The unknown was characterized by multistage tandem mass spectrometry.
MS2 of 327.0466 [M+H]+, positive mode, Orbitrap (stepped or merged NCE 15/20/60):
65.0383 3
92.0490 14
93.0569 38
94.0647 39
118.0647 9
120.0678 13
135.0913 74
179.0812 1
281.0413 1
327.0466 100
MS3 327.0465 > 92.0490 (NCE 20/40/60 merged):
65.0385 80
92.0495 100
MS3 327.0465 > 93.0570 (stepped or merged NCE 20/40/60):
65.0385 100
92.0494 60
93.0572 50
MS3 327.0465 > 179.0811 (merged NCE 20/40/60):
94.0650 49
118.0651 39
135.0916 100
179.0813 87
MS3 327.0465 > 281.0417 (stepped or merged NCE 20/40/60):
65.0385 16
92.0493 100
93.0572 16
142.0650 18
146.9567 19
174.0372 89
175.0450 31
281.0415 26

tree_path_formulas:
C13H15N2O4S2+ -(C7H9NO4S2)-> C6H6N+
C13H15N2O4S2+ -(C7H8NO4S2)-> C6H7N+
C13H15N2O4S2+ -(C4H4O2S2)-> C9H11N2O2+
C13H15N2O4S2+ -(CH2O2)-> C12H13N2O2S2+
formula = C13H14N2O4S2
smiles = CC(C(=O)O)N(Cc1cccnc1)S(=O)(=O)c1ccsc1
